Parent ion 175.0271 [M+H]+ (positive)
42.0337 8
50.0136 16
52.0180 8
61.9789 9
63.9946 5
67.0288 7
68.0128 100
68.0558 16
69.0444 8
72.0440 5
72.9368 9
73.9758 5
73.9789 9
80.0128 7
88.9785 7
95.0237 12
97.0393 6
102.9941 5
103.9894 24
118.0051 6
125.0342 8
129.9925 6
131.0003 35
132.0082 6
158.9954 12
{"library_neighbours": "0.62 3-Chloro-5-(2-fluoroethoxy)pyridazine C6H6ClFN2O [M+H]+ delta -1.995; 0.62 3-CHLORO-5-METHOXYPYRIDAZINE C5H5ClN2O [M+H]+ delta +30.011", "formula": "C6H7ClN2O2", "name": "6-CHLORO-3,4-DIMETHOXYPYRIDAZINE", "smiles": "COc1cc(Cl)nnc1OC", "instrument": "Orbitrap ID-X", "collision_energy": "NCE 60"}
